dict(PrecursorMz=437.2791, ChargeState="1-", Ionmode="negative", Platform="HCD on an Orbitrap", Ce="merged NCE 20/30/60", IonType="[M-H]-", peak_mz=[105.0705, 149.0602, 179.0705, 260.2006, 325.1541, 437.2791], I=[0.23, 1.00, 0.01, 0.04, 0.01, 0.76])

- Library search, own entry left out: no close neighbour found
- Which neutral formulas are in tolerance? C23H42F3O2P (-2.5 ppm), C15H38N10O3S (+3.4 ppm), C27H38N2O3 (-4.3 ppm), C19H40ClFN6O2 (-4.9 ppm), C22H38N4O5 (+4.9 ppm); 29 CHNOPSFCl formulas within 5 ppm
- What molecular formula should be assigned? C27H38N2O3
- For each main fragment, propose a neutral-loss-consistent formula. 260.2006 C17H26NO-, 149.0602 C9H9O2-, 105.0705 C8H9-
- Name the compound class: Benzoic acids and derivatives
- Molecular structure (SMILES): CCCC(N(NC(=O)c1cccc(OC)c1CC)C(=O)c1cc(C)cc(C)c1)C(C)(C)C
- What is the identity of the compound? Veledimex
